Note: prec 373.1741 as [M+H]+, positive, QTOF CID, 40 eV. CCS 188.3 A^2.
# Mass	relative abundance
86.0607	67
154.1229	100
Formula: C18H23F3N2O3
Fragments: 154.1229 C9H16NO+, 86.0607 C4H8NO+
Groups: amide; tertiary amine; benzene ring; morpholine; trifluoromethyl
Smiles: O=C(Nc1cccc(OCC(F)(F)F)c1)C1COCCN1C1CCCC1
